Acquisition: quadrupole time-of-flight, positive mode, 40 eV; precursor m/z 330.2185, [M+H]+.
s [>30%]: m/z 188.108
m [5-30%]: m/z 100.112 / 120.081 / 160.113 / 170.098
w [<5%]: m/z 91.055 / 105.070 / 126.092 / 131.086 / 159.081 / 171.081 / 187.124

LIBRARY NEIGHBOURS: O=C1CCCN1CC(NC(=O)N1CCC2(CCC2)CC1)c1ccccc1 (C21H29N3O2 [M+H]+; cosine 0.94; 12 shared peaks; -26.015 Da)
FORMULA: C19H27N3O2
PRECURSOR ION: C19H28N3O2+
FRAGMENTS: 188.108 C12H14NO+, 170.098 C12H12N+, 160.113 C11H14N+, 120.081 C8H10N+, 100.112 C6H14N+
SMILES: CC1CCCN(C(=O)NC(CN2CCCC2=O)c2ccccc2)C1
